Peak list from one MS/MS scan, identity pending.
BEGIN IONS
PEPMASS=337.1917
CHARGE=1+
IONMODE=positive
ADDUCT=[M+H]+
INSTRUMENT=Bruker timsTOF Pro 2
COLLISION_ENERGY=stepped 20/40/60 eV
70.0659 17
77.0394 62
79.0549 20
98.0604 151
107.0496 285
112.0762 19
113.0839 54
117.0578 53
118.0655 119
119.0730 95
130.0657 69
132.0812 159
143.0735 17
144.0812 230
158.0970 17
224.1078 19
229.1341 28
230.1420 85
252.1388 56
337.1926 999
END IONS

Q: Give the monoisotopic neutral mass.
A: 336.1838
Q: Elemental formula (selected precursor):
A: C21H25N2O2+
Q: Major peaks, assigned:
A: 144.0812 C10H10N+; 132.0812 C9H10N+; 118.0655 C8H8N+; 107.0496 C7H7O+; 98.0604 C5H8NO+
Q: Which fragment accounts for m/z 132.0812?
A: C9H10N+
Q: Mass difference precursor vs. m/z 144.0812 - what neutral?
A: C11H15NO2
Q: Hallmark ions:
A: 77.0394 = phenyl
Q: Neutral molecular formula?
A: C21H24N2O2
Q: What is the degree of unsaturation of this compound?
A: 11
Q: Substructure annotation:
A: lactam; phenol; aniline nitrogen; benzene ring
Q: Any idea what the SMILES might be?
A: O=C1CCCN1CCC1CN(Cc2cccc(O)c2)c2ccccc21
